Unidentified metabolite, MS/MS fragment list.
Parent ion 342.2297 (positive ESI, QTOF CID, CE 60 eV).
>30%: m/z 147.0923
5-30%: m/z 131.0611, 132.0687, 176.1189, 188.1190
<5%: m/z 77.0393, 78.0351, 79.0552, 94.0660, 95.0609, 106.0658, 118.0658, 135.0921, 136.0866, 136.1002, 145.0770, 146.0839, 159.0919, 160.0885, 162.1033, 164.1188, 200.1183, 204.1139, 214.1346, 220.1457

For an [M+H]+ ion, the uncharged species has mass 342.2297 - 1.0073 = 341.2224 Da.
Within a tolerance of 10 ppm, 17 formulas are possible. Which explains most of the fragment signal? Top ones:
C16H28FN5O2 -0.8 ppm, 80%
C17H32N3O2P -2.3 ppm, 79%
C19H27N5O +2.5 ppm, 96%
C16H31N5OS -7.4 ppm, 77%
C12H32N5O4P +9.5 ppm, 13%
Given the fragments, C19H27N5O is the most plausible formula (+2.5 ppm; RDBE 9).
Observed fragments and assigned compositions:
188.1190 C11H14N3+, loss of C8H14N2O
176.1189 C10H14N3+, loss of C9H14N2O
147.0923 C9H11N2+, loss of C10H17N3O
132.0687 C8H8N2+, loss of C11H20N3O
131.0611 C8H7N2+, loss of C11H21N3O
Q: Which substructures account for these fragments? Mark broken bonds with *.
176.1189 *CN(*)c1nc(C)nc2c1CCCC2
147.0923 *c1nc(C)nc2c1CCCC2
132.0687 *c1nc(*)c2c(n1)CCCC2
131.0611 *c1nc(*)c2c(n1)CCCC2
Output: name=4-[(2S,4R)-2-(4,5-dimethyl-1H-imidazol-2-yl)-4-methoxypyrrolidin-1-yl]-2-methyl-5,6,7,8-tetrahydroquinazoline; formula=C19H27N5O; smiles=Cc1nc2c(c(N3CC(OC)CC3c3nc(C)c(C)[nH]3)n1)CCCC2
Stereochemistry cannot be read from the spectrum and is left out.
